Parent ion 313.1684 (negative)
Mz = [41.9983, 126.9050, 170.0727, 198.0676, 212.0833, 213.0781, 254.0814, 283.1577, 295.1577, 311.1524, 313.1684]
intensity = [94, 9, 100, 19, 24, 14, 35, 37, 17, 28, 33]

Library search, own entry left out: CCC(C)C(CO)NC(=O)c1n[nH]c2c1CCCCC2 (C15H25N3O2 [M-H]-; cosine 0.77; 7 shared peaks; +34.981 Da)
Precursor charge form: [M-H]-
Which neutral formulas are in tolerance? C15H27N2O3P (-0.8 ppm), C16H27ClN2O2 (-1.4 ppm), C17H22N4O2 (+4.5 ppm); 12 CHNOPSFCl formulas within 5 ppm
Predicted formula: C17H22N4O2
Elemental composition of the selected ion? C17H21N4O2-
Structure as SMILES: CCC(C)C(CO)NC(=O)c1cccc(Nc2ncccn2)c1
MS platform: Orbitrap ID-X
Which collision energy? NCE 45%
